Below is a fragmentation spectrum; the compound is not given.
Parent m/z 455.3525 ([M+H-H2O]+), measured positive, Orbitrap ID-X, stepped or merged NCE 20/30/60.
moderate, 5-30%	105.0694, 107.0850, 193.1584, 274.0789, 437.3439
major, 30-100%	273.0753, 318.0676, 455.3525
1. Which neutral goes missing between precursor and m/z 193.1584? C17H26O2
2. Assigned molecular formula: C30H48O4
3. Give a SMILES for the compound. CC1(C)CCC2(CO)C(=C3C=CC4C5(C)CCC(O)C(C)(CO)C5CCC4(C)C3(C)CC2O)C1
4. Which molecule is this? Saikogenin A
5. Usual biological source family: Apiaceae
